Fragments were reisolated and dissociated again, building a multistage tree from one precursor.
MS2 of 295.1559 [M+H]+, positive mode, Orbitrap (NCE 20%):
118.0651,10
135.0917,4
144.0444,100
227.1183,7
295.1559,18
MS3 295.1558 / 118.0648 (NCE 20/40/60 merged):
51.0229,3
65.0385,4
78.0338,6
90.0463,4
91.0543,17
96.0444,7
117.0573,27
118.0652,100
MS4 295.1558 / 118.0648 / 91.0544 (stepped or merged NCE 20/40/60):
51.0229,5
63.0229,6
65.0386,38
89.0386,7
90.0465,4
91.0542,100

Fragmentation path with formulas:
C17H19N4O+, minus C9H11N3O gives C8H8N+, minus CHN gives C7H7+
1. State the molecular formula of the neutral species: C17H18N4O
2. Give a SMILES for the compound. O=C(NC1CC(Cn2cccn2)C1)c1cc2ccccn2c1
